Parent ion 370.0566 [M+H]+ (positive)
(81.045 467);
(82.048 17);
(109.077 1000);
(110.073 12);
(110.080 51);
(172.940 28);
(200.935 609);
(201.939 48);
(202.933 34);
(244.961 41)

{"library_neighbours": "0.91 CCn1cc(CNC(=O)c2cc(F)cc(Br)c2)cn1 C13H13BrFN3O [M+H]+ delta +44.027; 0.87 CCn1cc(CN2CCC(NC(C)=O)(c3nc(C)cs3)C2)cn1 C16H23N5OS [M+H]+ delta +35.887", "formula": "C15H17BrFN3O2", "fragments": "244.961 C9H7BrFO2+; 200.935 C7H3BrFO+", "smiles": "CCn1cc(CN(CCO)C(=O)c2cc(F)ccc2Br)cn1", "instrument": "Bruker timsTOF Pro 2", "collision_energy": "40 eV", "ccs": "174.8"}
